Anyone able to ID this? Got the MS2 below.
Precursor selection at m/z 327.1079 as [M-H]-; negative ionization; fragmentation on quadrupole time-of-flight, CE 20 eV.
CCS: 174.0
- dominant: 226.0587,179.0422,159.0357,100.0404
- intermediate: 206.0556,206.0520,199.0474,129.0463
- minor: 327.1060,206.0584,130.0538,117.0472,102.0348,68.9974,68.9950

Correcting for [M-H]-, the parent compound comes out at 327.1079 + 1.0073 = 328.1152 Da.
Mass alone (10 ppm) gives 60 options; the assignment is C14H15F3N4O2, error +1.4 ppm, RDBE 8.
Fragments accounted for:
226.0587 C10H7F3N3-, loss of C4H7NO2
206.0556 C7H7F3N3O-, loss of C7H7NO
206.0520 C10H6F2N3-, loss of C4H8FNO2
100.0404 C4H6NO2-, loss of C10H8F3N3
Which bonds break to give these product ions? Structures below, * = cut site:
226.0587 *Nc1cnn(-c2ccccc2)c1C(F)(F)F
100.0404 *C(=O)NC(C)CO
Hence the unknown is c1cccc(-n2ncc(NC(=O)NC(C)CO)c2C(F)(F)F)c1, corresponding to C14H15F3N4O2.
